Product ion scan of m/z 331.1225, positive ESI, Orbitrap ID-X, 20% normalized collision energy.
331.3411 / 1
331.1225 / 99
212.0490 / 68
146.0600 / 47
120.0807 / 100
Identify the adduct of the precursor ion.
[M+H]+
Which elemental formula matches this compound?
C16H18N4O2S
Moieties:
urea, benzene ring
Give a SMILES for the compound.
O=C(Nc1nnc(C2CCOCC2)s1)N1Cc2ccccc2C1
